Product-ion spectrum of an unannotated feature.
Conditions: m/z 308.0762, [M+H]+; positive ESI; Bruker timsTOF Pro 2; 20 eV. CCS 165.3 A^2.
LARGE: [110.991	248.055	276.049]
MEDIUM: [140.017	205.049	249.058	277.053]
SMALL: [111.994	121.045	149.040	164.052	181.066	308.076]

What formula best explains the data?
C15H14FNO3S
Suggested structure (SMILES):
COC(=O)C(CNC(=O)c1cccs1)c1ccc(F)cc1
